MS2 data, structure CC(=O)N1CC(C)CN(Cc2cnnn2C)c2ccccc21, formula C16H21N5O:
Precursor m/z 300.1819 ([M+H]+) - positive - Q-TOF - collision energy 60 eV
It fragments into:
mass/charge  INTENSITY  Annotation
117.0581  13  C8H7N+
119.0609  100  C7H7N2+
130.0655  17  C9H8N+
131.0608  51  C8H7N2+
133.0765  47  C8H9N2+
144.0814  13  C10H10N+
145.0767  29  C9H9N2+
146.0844  34  C9H10N2+
147.0917  17  C9H11N2+
159.0922  21  C10H11N2+
173.1074  56  C11H13N2+
186.1032  10  C11H12N3+
